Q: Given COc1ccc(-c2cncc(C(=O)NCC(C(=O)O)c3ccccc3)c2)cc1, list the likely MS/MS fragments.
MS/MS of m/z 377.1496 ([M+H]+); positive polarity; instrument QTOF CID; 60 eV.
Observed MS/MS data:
# large, above 30% of base peak
170.0601 [C11H8NO+] / 184.0760 [C12H10NO+] / 185.0836 [C12H11NO+]
# medium, 5-30%
141.0578 [C10H7N+] / 142.0652 [C10H8N+] / 143.0731 [C10H9N+] / 154.0650 [C11H8N+] / 169.0525 [C11H7NO+] / 198.0795 [C12H10N2O+] / 214.0802 / 226.0739 [C13H10N2O2+] / 241.0975 [C14H13N2O2+]
# small, below 5%
115.0544 [C9H7+]
Ion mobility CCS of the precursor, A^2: 198.5
